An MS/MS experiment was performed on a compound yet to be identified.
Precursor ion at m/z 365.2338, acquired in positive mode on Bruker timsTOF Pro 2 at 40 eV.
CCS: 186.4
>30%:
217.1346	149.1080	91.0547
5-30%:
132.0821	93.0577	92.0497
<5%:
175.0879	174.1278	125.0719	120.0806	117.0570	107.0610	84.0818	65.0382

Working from [M+H]+: M = 365.2338 - 1.0073 = 364.2265 Da.
Mass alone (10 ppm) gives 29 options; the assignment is C22H28N4O, error +0.6 ppm, RDBE 11.
Consistent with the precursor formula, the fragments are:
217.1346 C13H17N2O+, loss of C9H12N2
149.1080 C9H13N2+, loss of C13H16N2O
132.0821 C9H10N+, loss of C13H19N3O
125.0719 C6H9N2O+, loss of C16H20N2
93.0577 C6H7N+, loss of C16H22N3O
92.0497 C6H6N+, loss of C16H23N3O
91.0547 C7H7+, loss of C15H22N4O; benzyl/tropylium
Identification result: 3-(1-benzylpiperidin-4-yl)-1-cyclopropyl-1-[(pyridin-2-yl)methyl]urea (C22H28N4O) with SMILES c1cccc(CN(C(=O)NC2CCN(Cc3ccccc3)CC2)C2CC2)n1.
